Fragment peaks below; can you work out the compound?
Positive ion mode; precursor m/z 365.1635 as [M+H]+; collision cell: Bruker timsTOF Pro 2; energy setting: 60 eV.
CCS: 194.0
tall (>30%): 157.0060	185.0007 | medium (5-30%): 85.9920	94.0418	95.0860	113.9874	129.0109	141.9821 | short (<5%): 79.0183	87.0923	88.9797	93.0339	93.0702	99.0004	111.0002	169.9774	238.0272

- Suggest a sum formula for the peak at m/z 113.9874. C5H3ClO+
- m/z 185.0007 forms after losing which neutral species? C11H20N2
- Proposed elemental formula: C19H25ClN2O3
- What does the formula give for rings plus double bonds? 8
- SMILES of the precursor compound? COc1cc(C(=O)N2CCN(C3CC4CCC3C4)CC2)cc(Cl)c1O
